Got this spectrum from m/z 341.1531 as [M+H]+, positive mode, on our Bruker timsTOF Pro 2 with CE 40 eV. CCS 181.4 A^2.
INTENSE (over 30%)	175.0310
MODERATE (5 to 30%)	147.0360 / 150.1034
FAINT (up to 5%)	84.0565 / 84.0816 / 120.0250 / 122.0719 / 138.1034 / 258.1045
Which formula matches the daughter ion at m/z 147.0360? C8H4FN2+. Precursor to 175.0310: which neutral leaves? C8H14N4. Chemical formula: C17H17FN6O. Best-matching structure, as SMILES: Cc1nc(C2CCCCN2C(=O)c2cc3nccnc3cc2F)n[nH]1.
